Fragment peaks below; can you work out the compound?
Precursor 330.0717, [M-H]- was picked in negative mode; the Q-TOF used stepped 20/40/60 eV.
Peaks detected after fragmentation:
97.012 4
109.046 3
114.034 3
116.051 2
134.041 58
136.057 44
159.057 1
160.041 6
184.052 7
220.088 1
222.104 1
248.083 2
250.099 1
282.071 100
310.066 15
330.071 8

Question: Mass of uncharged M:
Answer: 331.0791
Question: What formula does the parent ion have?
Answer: C16H13FN3O2S-
Question: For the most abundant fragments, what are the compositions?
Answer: 282.071 C15H12N3OS-; 136.057 C8H7FN-; 134.041 C8H5FN-
Question: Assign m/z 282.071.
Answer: C15H12N3OS-
Question: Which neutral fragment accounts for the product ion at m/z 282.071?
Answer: CHFO
Question: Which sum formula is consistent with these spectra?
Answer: C16H14FN3O2S
Question: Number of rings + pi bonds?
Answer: 11
Question: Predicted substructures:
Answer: amide; benzene ring; thiazole; aryl fluoride
Question: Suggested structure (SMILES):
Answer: O=C(Nc1nc(C2CC2)cs1)C(=O)N1CCc2cccc(F)c21
